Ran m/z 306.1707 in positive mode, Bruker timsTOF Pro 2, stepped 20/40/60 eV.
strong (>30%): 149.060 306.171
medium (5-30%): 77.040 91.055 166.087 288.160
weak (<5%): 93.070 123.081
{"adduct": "[M+H]+", "neutral_mass": "305.1627", "precursor_ion": "C17H24NO4+", "fragments": "288.160 C17H22NO3+, 166.087 C9H12NO2+, 149.060 C9H9O2+, 91.055 C7H7+, 77.040 C6H5+", "formula": "C17H23NO4", "smiles": "O=C(NC1CC(O)C12CCOCC2)c1occ2c1CCCC2"}
